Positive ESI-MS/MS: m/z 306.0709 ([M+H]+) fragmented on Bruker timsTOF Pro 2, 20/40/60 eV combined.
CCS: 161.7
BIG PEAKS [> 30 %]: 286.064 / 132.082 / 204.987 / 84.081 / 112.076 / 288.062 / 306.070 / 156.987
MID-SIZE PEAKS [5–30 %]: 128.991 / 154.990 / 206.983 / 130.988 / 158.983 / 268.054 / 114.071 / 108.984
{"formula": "C13H14ClF2NO3", "smiles": "O=C(c1cc(Cl)ccc1OC(F)F)N1CCC(O)CC1"}
